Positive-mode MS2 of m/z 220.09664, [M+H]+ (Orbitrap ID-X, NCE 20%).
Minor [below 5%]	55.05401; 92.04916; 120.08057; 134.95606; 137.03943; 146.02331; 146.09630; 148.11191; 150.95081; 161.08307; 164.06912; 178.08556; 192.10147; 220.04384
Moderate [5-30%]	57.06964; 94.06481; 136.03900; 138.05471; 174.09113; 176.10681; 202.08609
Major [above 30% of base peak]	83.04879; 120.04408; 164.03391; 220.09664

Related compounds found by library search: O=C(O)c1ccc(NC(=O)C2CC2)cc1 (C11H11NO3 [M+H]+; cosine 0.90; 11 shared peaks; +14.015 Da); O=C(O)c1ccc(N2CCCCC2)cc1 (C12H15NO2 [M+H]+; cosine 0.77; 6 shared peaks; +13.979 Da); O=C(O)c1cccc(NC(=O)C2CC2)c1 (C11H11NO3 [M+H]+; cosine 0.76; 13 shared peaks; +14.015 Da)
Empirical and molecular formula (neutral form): C12H13NO3
What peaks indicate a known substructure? 57.06964 = butyl cation
Does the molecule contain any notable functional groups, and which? carboxylic acid; amide; benzene ring
Assigned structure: CC1CC1C(=O)Nc1ccc(C(=O)O)cc1
